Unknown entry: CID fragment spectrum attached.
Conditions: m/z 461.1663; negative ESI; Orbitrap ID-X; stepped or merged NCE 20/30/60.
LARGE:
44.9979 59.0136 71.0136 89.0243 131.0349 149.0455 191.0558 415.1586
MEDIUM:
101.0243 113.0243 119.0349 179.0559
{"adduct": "[M+HCOO]-", "formula": "C19H28O10", "name": "2-Phenylethyl beta-primeveroside", "smiles": "OC1COC(OCC2OC(OCCc3ccccc3)C(O)C(O)C2O)C(O)C1O"}
